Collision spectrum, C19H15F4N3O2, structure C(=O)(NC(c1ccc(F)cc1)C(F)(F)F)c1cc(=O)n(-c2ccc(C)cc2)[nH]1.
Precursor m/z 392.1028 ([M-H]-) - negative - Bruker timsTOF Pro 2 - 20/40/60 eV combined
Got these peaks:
# m/z;Int.;Annotation
155.062;10;C10H7N2-
198.017;8;C9H3F3NO-
199.031;19;
211.051;14;C12H7N2O2-
219.038;20;
304.089;6;C18H11FN3O-
324.096;14;C18H12F2N3O-
331.077;5;
332.086;19;C19H11FN3O2-
352.091;59;C19H12F2N3O2-
372.096;16;C19H13F3N3O2-
392.102;100;C19H14F4N3O2-
Ion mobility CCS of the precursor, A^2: 192.7
